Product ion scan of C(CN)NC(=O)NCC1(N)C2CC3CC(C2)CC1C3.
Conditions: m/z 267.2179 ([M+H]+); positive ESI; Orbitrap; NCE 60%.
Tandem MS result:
+++ [30-100%] | 44.0495 / 119.0855 / 164.1435 / 233.1652
++ [5-30%] | 61.0760 / 87.0552 / 91.0541 / 105.0698
